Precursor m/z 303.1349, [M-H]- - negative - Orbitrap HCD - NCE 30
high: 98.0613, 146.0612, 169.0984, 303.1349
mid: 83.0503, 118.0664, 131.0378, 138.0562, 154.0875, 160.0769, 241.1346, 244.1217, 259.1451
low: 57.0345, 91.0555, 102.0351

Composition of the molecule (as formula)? C16H20N2O4
What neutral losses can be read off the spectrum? CO2 (carbon dioxide) to 259.1451
Rings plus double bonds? 8
Molecular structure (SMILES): CN(Cc1ccc(C(=O)O)cc1)C(=O)CN1CCCCC1=O
